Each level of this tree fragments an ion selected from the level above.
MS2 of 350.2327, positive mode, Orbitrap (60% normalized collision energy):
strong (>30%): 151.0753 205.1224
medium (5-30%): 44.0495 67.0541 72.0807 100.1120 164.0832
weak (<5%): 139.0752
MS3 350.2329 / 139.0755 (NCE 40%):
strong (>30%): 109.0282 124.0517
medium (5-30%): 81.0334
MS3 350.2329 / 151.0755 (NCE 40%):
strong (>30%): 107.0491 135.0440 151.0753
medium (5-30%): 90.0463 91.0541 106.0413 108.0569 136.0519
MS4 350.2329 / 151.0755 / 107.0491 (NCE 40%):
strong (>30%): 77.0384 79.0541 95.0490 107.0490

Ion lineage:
C20H32NO4+, minus C12H21NO2 gives C8H11O2+
C20H32NO4+, minus C11H21NO2 gives C9H11O2+, minus C2H4O gives C7H7O+
1. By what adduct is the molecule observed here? [M+H]+
2. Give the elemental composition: C20H31NO4
3. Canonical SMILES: CCN(CC)CCOC(=O)C1(c2ccc(OC)c(OC)c2)CCCC1
